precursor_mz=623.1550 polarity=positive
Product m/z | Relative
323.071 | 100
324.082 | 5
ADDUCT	[2M+Na]+
FORMULA	C15H10F2N4O
PRECURSOR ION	C30H20F4N8NaO2+
INSTRUMENT	Bruker timsTOF Pro 2
COLLISION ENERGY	20/40/60 eV combined
CCS	274.3
